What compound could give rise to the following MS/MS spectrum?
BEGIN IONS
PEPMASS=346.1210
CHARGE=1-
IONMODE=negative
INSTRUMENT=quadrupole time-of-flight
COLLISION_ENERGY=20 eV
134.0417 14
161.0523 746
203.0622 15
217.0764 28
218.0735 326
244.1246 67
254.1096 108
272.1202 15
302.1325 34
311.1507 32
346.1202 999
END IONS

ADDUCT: [M-H]-
NEUTRAL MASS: 347.1281
FRAGMENTS: 302.1325 C16H17FN3O2-; 254.1096 C15H13FN3-; 244.1246 C14H15FN3-; 218.0735 C11H9FN3O-; 161.0523 C9H6FN2-
NEUTRAL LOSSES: CO2 (carbon dioxide) to 302.1325
FORMULA: C17H18FN3O4
SMILES: O=C(O)CN(C(=O)c1ccn(-c2ccc(F)cc2)n1)C1CCOCC1
